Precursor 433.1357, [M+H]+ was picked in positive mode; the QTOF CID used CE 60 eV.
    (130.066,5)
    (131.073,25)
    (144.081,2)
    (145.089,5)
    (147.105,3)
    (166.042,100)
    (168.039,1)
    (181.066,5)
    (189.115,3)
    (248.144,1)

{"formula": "C22H25ClN2O3S", "fragments": "166.042 C9H9ClN+; 145.089 C10H11N+; 131.073 C9H9N+; 130.066 C9H8N+", "smiles": "CC(=O)N1CCc2ccc(S(=O)(=O)N3CC(C)(C)c4c(Cl)cccc43)cc2CC1"}
